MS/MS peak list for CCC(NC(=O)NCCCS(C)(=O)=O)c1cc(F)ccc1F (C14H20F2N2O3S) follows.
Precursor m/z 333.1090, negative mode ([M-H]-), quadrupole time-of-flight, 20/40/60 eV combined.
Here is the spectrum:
#	mass	abundance
1	63.963	242
2	78.987	999
3	78.989	200
4	93.014	240
5	93.016	150
CCS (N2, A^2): 175.3
